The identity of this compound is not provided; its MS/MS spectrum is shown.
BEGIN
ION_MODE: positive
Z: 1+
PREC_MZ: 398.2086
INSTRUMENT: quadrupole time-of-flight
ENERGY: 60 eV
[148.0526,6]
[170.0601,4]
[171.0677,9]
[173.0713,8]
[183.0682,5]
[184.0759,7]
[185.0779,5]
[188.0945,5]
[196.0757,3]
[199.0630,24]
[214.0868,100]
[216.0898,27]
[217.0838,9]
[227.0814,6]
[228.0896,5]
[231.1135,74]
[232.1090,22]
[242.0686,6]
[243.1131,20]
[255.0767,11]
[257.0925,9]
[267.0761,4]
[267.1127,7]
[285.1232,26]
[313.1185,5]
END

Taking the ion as [M+H]+, the neutral mass is 398.2086 - 1.0073 = 397.2013 Da.
Candidate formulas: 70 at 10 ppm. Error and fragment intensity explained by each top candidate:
C15H27N9O2S +1.2 ppm, 88%
C22H27N3O4 +2.9 ppm, 99%
C16H28N7O3P +5.5 ppm, 94%
Fragment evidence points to C22H27N3O4; deviation +2.9 ppm, 11 rings plus double bonds.
Which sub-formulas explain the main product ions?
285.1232 C16H17N2O3+, loss of C6H11NO
255.0767 C14H11N2O3+, loss of C8H17NO
243.1131 C14H15N2O2+, loss of C8H13NO2
231.1135 C13H15N2O2+, loss of C9H13NO2
216.0898 C12H12N2O2+, loss of C10H16NO2
214.0868 C13H12NO2+, loss of C9H16N2O2
199.0630 C12H9NO2+, loss of C10H19N2O2
Annotated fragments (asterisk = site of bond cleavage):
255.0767 *C(=O)Nc1cccc(-c2cc(OC)cc(OC)c2)n1
231.1135 *Nc1cccc(-c2cc(OC)cc(OC)c2)n1
214.0868 *c1cccc(-c2cc(OC)cc(OC)c2)n1
Match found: C22H27N3O4 / c1cc(NC(=O)C2CC(=O)N(C(C)(C)C)C2)nc(-c2cc(OC)cc(OC)c2)c1
